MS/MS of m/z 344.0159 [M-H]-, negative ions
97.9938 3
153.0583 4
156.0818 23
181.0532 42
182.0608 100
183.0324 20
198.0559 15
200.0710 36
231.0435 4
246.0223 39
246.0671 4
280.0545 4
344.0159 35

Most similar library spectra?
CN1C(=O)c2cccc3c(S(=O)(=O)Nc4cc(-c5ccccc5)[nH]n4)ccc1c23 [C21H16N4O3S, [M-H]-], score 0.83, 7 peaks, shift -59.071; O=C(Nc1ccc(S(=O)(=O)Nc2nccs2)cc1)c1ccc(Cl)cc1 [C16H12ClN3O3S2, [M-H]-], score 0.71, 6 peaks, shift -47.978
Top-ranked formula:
C15H11N3O3S2
Write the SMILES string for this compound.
CN1C(=O)c2cccc3c(S(=O)(=O)Nc4nccs4)ccc1c23
MS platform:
Orbitrap ID-X, MSn scans merged into one pseudo-MS2
Collision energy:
stepped or merged NCE 20/30/40/60
